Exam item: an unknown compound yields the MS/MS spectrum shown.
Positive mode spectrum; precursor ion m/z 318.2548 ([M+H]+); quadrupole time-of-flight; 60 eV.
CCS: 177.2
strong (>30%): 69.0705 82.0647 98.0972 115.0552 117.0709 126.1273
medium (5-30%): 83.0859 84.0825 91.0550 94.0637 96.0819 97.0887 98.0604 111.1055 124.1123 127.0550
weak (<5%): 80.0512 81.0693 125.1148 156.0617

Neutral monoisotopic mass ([M+H]+): 318.2548 - 1.0073 = 317.2475 Da
6 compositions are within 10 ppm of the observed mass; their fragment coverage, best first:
C19H31N3O +2.6 ppm, 92%
C16H35N3OS -8.1 ppm, 73%
C16H32FN3O2 -1.0 ppm, 72%
C17H36NO2P -2.7 ppm, 72%
C12H28FN9 +7.4 ppm, 72%
Top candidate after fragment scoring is C19H31N3O at +2.6 ppm with RDBE 6.
Key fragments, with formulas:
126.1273 C8H16N+, loss of C11H16N2O
117.0709 C9H9+, loss of C10H23N3O
115.0552 C9H7+, loss of C10H25N3O
98.0972 C6H12N+, loss of C13H20N2O
96.0819 C6H10N+, loss of C13H22N2O
82.0647 C5H8N+, loss of C14H24N2O
69.0705 C5H9+, loss of C14H23N3O
Final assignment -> 4-amino-N-(1-ethyl-3-methylpiperidin-4-yl)-N-methyl-4-phenylbutanamide, C19H31N3O, CCN1CCC(N(C)C(=O)CCC(N)c2ccccc2)C(C)C1
This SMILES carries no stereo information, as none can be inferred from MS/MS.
